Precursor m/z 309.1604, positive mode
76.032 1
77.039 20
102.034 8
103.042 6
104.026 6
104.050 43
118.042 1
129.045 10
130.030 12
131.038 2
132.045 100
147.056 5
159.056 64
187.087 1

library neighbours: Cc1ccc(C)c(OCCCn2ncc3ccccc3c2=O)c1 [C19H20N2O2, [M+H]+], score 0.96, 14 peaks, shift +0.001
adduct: [M+H]+
formula: C19H20N2O2
smiles: Cc1ccc(OCCCn2ncc3ccccc3c2=O)cc1C
name: 2-[3-(3,4-dimethylphenoxy)propyl]-1,2-dihydrophthalazin-1-one
instrument: Bruker timsTOF Pro 2
collision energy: 60 eV
ccs: 173.2
